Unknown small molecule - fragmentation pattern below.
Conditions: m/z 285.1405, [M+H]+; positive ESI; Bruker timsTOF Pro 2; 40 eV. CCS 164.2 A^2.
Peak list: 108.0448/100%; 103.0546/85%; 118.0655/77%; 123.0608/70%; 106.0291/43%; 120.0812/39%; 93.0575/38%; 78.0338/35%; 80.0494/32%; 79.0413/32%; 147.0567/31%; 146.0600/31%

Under [M+H]+, neutral M equals 285.1405 - 1.0073 = 284.1332 Da.
Taking C17H17FN2O from the 25 candidates at 10 ppm (+2.6 ppm error, RDBE 10).
Going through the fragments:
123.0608 C8H8F+, loss of C9H10N2O
118.0655 C8H8N+, loss of C9H10FNO
108.0448 C6H6NO+, loss of C11H12FN
106.0291 C6H4NO+, loss of C11H14FN
103.0546 C8H7+, loss of C9H11FN2O
Fragment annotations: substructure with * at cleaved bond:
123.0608 *CCc1cccc(F)c1
108.0448 *C(=O)c1cccnc1
106.0291 *C(=O)c1cccnc1
103.0546 *CCc1cccc(*)c1
Name: N-cyclopropyl-N-[2-(3-fluorophenyl)ethyl]pyridine-3-carboxamide; Formula: C17H17FN2O; SMILES: O=C(c1cccnc1)N(CCc1cccc(F)c1)C1CC1
